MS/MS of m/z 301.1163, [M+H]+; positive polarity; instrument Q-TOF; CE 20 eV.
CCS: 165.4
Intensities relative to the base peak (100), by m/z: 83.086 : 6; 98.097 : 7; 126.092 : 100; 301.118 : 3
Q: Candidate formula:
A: C14H15F3N2O2
Q: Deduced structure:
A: O=C(Nc1cc(F)c(F)c(F)c1)C(=O)N1CCCCCC1
